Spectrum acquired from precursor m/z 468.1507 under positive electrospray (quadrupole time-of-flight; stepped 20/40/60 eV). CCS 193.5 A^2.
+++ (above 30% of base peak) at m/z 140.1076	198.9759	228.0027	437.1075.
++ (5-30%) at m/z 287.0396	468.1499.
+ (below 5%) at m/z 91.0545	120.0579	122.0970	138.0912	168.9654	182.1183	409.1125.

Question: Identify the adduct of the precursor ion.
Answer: [M+H]+
Question: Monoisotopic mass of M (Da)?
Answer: 467.1420
Question: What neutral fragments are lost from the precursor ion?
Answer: CH5N (methylamine) to 437.1075
Question: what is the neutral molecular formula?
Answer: C21H30BrN3O4
Question: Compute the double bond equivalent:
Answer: 8
Question: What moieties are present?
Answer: amide, methoxy, benzene ring, piperidine, aryl bromide
Question: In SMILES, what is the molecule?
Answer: CNC(=O)CN(Cc1cc(OC)ccc1Br)C(=O)CCC1CCN(C(C)=O)CC1
Question: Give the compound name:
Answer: 3-(1-acetylpiperidin-4-yl)-N-[(2-bromo-5-methoxyphenyl)methyl]-N-[(methylcarbamoyl)methyl]propanamide
